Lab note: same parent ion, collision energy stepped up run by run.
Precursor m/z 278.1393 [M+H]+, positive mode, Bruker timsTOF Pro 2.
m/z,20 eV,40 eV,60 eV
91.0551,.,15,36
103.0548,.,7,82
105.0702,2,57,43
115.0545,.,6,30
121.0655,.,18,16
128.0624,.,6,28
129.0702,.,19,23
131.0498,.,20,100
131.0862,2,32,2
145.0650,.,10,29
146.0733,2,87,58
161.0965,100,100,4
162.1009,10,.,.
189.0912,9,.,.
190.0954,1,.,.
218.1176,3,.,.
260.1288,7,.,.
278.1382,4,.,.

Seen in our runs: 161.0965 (C11H13O+) tops the low-energy scan, 131.0498 (C9H7O+) tops the high-energy scan.
- What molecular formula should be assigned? C15H19NO4
- What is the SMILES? O=C(O)CCNC(=O)C1(c2ccc(C)c(OC)c2)CC1
